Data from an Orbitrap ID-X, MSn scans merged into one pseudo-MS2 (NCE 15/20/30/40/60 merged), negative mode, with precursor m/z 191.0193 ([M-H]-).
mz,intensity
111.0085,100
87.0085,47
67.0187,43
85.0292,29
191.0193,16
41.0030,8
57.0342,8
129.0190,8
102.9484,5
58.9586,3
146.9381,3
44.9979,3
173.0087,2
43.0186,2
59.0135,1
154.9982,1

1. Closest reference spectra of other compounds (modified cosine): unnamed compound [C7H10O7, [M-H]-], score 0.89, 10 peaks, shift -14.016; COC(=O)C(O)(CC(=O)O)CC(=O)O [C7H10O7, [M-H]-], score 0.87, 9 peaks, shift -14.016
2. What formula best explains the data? C6H8O7
3. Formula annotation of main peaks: 129.0190 C5H5O4-; 111.0085 C5H3O3-; 87.0085 C3H3O3-; 85.0292 C4H5O2-; 67.0187 C4H3O-; 57.0342 C3H5O-; 41.0030 C2HO-
4. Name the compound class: Tricarboxylic acids and derivatives
5. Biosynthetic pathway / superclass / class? Fatty acids; Fatty Acids and Conjugates
6. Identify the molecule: citric acid
7. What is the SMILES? O=C(O)CC(O)(CC(=O)O)C(=O)O
